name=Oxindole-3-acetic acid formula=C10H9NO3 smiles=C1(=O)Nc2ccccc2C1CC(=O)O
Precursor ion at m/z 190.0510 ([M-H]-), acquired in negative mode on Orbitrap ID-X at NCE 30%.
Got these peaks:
[118.066,2] C8H8N-,
[128.050,7] C9H6N-,
[131.037,15] C8H5NO-,
[144.045,17] C9H6NO-,
[146.060,100] C9H8NO-,
[162.055,2] C9H8NO2-,
[172.040,2] C10H6NO2-
